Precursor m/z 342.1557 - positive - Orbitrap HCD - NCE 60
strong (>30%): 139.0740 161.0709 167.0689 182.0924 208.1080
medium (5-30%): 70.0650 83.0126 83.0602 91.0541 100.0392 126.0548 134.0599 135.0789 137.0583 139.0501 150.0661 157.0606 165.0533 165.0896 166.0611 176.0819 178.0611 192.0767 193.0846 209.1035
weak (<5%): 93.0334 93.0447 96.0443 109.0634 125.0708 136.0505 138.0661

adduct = [M+H]+
formula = C17H19N5O3
rdbe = 11
groups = methoxy; aniline nitrogen; benzene ring; piperazine; pyrimidine
smiles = COc1cc(OC)nc(N2CCN(c3nc4ccccc4o3)CC2)n1
name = 2-[4-(4,6-dimethoxypyrimidin-2-yl)piperazin-1-yl]-1,3-benzoxazole
